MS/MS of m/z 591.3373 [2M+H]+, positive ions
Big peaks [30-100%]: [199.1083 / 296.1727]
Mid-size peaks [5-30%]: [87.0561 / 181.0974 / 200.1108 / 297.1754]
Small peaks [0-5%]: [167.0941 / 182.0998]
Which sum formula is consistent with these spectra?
C13H21N5O3
Which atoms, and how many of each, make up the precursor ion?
C26H43N10O6+
Which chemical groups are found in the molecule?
carboxylic acid; urea
Top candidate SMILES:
CCc1nncn1CCNC(=O)NC1CCC(C(=O)O)C1
Exam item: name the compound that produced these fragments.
rac-(1R,3S)-3-({[2-(3-ethyl-4H-1,2,4-triazol-4-yl)ethyl]carbamoyl}amino)cyclopentane-1-carboxylic acid
MS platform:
Bruker timsTOF Pro 2
CE:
stepped 20/40/60 eV
CCS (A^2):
225.7
